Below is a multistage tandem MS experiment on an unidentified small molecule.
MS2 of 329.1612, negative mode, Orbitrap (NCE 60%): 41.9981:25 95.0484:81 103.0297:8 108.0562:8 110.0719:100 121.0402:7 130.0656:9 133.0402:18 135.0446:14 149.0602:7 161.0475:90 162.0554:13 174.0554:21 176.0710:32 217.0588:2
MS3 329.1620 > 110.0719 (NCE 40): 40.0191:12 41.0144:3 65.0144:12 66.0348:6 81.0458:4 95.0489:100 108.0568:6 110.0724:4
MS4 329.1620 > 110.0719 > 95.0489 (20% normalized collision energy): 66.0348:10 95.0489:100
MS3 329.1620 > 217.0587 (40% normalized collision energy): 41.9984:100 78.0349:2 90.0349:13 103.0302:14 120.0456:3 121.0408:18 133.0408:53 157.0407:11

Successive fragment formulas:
C17H21N4O3- -(C12H13NO3)-> C5H8N3- -(CH3)-> C4H5N3-
{"adduct": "[M-H]-", "formula": "C17H22N4O3", "smiles": "COc1cc2c(cc1OC)CN(C(=O)Nc1cc(C)nn1C)CC2"}
